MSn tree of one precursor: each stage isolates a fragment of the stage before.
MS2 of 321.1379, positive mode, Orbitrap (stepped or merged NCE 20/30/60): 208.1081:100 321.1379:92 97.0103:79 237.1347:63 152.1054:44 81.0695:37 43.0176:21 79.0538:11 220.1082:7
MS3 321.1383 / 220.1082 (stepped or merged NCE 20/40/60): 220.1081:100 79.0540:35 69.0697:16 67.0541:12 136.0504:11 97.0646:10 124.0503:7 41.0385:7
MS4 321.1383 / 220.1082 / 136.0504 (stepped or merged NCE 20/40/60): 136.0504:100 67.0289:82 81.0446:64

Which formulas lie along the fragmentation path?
C15H21N4O2S+, minus C4H7NS gives C11H14N3O2+, minus C5H8O gives C6H6N3O+
ADDUCT	[M+H]+
FORMULA	C15H20N4O2S
SMILES	O=C(NCc1cccs1)Nc1cnn(CC2CCCCO2)c1
